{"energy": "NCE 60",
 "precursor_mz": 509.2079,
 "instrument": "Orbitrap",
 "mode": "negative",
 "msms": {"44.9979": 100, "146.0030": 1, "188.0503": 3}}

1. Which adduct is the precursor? [M+HCOO]-
2. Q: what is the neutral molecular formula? C22H32N4O5S
3. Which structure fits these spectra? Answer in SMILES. COc1ccc(CCNC(=O)C2CCN(S(=O)(=O)c3cn(C(C)C)cn3)CC2)cc1OC
4. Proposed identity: N-[2-(3,4-DIMETHOXYPHENYL)ETHYL]-1-{[1-(PROPAN-2-YL)-1H-IMIDAZOL-4-YL]SULFONYL}PIPERIDINE-4-CARBOXAMIDE
